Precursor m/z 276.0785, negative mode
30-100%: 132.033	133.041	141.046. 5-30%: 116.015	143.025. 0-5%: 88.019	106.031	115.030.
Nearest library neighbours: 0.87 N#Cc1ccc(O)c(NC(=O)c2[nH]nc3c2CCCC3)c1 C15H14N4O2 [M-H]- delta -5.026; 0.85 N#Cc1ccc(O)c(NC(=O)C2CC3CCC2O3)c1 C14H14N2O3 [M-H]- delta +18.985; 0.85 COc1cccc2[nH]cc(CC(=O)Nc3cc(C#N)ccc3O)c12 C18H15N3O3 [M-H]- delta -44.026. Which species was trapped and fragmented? [M-H]-. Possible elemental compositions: C9H16F4NO2P (+1.1 ppm), C16H11N3O2 (+2.3 ppm), C8H16ClN7S (-6.7 ppm); 29 CHNOPSFCl formulas within 10 ppm. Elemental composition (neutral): C16H11N3O2. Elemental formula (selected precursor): C16H10N3O2-. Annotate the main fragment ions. 143.025 C8H3N2O-, 141.046 C9H5N2-, 133.041 C7H5N2O-, 132.033 C7H4N2O-, 116.015 C7H2NO-, 115.030 C7H3N2-. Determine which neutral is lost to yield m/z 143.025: C8H7NO. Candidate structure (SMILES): c12[nH]ccc1cccc2C(=O)Nc1cc(C#N)ccc1O. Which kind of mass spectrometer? Bruker timsTOF Pro 2. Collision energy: 60 eV. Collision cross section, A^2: 160.4.
